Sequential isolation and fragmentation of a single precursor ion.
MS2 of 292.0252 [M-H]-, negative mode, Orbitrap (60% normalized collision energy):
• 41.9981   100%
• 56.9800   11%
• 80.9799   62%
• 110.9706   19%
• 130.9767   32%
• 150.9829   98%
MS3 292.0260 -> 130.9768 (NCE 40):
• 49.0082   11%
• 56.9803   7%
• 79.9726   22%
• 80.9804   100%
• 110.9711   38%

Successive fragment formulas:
C11H9F3NO3S- -(C6H8FNO3)-> C5HF2S-
Question: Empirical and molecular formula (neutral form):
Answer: C11H10F3NO3S
Question: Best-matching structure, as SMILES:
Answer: O=C(NCC1(C(=O)O)CC1)c1cscc1C(F)(F)F
